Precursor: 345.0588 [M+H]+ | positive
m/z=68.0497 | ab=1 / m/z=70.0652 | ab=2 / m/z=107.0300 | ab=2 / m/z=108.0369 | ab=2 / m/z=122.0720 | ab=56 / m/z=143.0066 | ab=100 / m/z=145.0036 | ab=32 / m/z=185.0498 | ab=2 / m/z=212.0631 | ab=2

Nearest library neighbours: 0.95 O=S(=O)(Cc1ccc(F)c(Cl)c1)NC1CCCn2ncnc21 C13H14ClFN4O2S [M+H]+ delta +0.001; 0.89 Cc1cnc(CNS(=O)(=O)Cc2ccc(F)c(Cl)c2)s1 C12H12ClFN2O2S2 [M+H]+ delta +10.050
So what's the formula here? C13H14ClFN4O2S
Annotated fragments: 143.0066 C7H5ClF+
Write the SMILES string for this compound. O=S(=O)(Cc1cc(Cl)ccc1F)NC1CCCn2ncnc21
Instrument: Bruker timsTOF Pro 2
Which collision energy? 40 eV
Collision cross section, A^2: 170.2
